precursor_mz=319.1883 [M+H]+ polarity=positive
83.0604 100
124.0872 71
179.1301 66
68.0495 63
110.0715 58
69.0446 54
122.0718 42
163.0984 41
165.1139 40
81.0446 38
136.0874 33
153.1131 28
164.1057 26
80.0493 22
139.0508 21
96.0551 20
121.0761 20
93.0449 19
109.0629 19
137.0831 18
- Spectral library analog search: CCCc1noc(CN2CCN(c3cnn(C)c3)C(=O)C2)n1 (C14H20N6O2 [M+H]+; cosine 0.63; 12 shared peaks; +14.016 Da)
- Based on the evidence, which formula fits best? C15H22N6O2
- Major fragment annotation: 179.1301 C9H15N4+; 124.0872 C6H10N3+; 110.0715 C5H8N3+; 83.0604 C4H7N2+; 68.0495 C4H6N+
- Any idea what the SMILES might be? CCc1nnc(N2CCN3C(=O)N(CC)C(=O)C3C2)nc1CC
- MS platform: Bruker timsTOF Pro 2
- Collision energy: 60 eV
- Collision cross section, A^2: 171.2
